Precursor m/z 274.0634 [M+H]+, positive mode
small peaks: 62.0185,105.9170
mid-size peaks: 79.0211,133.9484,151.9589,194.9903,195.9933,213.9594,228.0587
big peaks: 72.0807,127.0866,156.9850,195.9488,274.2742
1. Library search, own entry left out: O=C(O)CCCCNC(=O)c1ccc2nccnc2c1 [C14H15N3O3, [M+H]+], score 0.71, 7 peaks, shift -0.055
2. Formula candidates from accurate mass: C15H12ClNO2 (+1.7 ppm), C12H13ClFNO3 (-2.5 ppm), C7H16ClN3O4S (+4.1 ppm); 16 CHNOPSFCl formulas within 5 ppm
3. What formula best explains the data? C12H13ClFNO3
4. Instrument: Orbitrap ID-X
5. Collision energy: NCE 20
